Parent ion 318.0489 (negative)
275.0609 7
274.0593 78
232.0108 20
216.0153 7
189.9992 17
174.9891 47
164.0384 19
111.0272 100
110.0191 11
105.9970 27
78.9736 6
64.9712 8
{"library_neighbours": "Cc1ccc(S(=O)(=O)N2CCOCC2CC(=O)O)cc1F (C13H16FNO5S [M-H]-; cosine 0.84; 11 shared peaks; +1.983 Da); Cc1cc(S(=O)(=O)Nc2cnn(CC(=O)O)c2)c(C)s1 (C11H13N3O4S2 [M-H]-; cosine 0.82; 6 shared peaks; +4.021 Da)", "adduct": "[M-H]-", "neutral_mass": "319.0548", "candidate_formulas": "C10H14N3O7P (-2.4 ppm), C12H17NO5S2 (+4.3 ppm), C9H10F5N3O4 (-9.3 ppm); 73 CHNOPSFCl formulas within 10 ppm", "formula": "C12H17NO5S2", "smiles": "Cc1cc(C)c(S(=O)(=O)N2CCOCC2CC(=O)O)s1", "name": "2-{4-[(3,5-dimethylthiophen-2-yl)sulfonyl]morpholin-3-yl}acetic acid", "instrument": "Bruker timsTOF Pro 2", "collision_energy": "40 eV", "ccs": "168.8"}
